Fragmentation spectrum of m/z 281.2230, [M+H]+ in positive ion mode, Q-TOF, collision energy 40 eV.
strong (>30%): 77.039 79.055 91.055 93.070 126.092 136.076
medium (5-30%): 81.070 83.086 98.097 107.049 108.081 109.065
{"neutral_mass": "280.2151", "precursor_ion": "C16H29N2O2+", "fragments": "93.070 C7H9+; 91.055 C7H7+; 77.039 C6H5+", "formula": "C16H28N2O2", "rdbe": "4", "groups": "urea; piperidine; pyrrolidine", "smiles": "CCOC1CC2(CCN(C(=O)N3CCCCC3C)C2)C1"}
